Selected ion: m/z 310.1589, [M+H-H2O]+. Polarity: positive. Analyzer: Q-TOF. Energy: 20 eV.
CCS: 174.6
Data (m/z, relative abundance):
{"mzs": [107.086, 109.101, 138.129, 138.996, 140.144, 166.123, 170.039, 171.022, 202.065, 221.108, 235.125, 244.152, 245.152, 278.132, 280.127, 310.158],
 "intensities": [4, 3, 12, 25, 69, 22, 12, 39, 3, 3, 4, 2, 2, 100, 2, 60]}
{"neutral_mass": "327.1617", "precursor_ion": "C15H24N3O2S+", "fragments": "278.132 C14H20N3OS+, 171.022 C6H7N2O2S+, 140.144 C9H18N+", "neutral_losses": "CH4O (methanol) to 278.132", "formula": "C15H25N3O3S", "rdbe": "5", "groups": "alcohol; methoxy; urea; thiazole", "smiles": "COCc1csc(NC(=O)N(C)CC2(O)CCCCCC2)n1", "name": "1-[(1-hydroxycycloheptyl)methyl]-3-[4-(methoxymethyl)-1,3-thiazol-2-yl]-1-methylurea"}
